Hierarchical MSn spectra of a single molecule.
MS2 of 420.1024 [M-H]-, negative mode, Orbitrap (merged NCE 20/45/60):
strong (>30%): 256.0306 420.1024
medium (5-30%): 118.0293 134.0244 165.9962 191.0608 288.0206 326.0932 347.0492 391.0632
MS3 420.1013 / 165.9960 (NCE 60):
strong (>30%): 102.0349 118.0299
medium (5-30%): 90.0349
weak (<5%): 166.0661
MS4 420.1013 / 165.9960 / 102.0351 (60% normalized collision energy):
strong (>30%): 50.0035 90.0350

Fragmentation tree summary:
C22H18N3O4S-, minus C15H14N2O2 gives C7H4NO2S-, minus O2S gives C7H4N-
{"formula": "C22H19N3O4S", "smiles": "CCOc1ccccc1NC(=O)c1cccc(NS(=O)(=O)c2ccc(C#N)cc2)c1"}
